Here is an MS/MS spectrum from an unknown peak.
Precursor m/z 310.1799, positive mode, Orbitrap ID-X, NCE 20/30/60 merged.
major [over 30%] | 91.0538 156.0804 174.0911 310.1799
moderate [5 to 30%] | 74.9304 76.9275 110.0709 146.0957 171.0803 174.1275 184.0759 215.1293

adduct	[M+H]+
formula	C20H23NO2
smiles	CCCOc1ccc(C2CC(=O)Nc3cc(C)c(C)cc32)cc1
name	6,7-dimethyl-4-(4-propoxyphenyl)-3,4-dihydro-1H-quinolin-2-one
